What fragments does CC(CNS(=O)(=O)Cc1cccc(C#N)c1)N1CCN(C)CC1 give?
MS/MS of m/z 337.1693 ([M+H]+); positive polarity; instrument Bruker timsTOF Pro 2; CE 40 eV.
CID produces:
70.0659, 29
84.0814, 81
89.0393, 54
98.0845, 55
98.0971, 42
99.0921, 38
101.1080, 231
116.0500, 999
127.1235, 466
141.1391, 49
173.1081, 43
280.1123, 23
337.1707, 85
